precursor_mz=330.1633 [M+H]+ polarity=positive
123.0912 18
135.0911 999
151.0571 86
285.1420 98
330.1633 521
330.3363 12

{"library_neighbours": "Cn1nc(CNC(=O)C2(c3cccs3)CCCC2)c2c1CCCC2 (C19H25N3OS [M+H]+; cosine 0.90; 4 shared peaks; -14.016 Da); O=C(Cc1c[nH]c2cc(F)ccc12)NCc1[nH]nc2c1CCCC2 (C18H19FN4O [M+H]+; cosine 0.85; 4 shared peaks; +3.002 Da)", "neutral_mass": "329.1562", "formula": "C18H23N3OS", "fragments": "151.0571 C9H11S+, 135.0911 C8H11N2+", "smiles": "Cn1nc(CNC(=O)C2(c3cccs3)CCCC2)cc1C1CC1", "instrument": "Orbitrap ID-X", "collision_energy": "NCE 20%"}
